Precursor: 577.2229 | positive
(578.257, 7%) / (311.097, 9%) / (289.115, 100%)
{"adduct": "[2M+H]+", "formula": "C16H14F2N2O", "precursor_ion": "C32H29F4N4O2+", "instrument": "Bruker timsTOF Pro 2", "collision_energy": "stepped 20/40 eV", "ccs": "222.0"}
